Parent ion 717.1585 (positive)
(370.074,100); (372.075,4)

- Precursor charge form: [2M+Na]+
- Formula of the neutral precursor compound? C15H14FN5O2S
- Key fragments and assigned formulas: 370.074 C15H14FN5NaO2S+
- Which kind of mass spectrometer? Bruker timsTOF Pro 2
- CE: 20 eV
- Collision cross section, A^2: 263.3
